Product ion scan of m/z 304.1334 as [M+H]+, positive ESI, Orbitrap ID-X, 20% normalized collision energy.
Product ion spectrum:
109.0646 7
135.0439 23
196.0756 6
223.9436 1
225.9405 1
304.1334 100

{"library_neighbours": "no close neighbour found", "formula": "C20H17NO2", "fragments": "196.0756 C13H10NO+; 135.0439 C8H7O2+; 109.0646 C7H9O+", "groups": "amide; methoxy; benzene ring", "smiles": "c1ccc(OC)cc1C(=O)Nc1cccc(-c2ccccc2)c1"}
